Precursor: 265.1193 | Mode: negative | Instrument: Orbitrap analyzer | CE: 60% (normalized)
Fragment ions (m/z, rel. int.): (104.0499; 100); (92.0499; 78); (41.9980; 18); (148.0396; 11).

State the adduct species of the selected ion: [M-H]-. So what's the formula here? C13H18N2O4. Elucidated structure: CC(C)(C)OC(=O)NC(Cc1ccncc1)C(=O)O.
